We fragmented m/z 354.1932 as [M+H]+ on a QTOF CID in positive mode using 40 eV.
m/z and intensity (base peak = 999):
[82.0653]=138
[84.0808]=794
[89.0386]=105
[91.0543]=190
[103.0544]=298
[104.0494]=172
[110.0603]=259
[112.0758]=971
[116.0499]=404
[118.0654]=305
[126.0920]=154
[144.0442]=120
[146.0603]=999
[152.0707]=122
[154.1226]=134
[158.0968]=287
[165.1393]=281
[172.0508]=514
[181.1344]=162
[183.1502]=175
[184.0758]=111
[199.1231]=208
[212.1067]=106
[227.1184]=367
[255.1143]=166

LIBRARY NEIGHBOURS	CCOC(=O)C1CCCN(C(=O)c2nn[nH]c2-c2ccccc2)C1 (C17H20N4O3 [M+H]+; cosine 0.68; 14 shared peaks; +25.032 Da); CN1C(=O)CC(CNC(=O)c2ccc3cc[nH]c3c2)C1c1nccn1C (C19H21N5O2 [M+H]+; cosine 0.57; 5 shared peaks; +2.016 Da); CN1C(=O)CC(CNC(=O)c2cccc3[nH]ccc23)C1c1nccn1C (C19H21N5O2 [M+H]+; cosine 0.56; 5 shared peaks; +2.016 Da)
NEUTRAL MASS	353.1852
FORMULA	C19H23N5O2
PRECURSOR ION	C19H24N5O2+
FRAGMENTS	172.0508 C9H6N3O+; 165.1393 C10H17N2+; 118.0654 C8H8N+; 112.0758 C6H10NO+; 84.0808 C5H10N+
DIAGNOSTIC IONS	84.0808 = tetrahydropyridinium (piperidine type)
SMILES	n1n[nH]c(-c2ccccc2)c1C(=O)N1CCCC(C(=O)NCC2CC2)C1
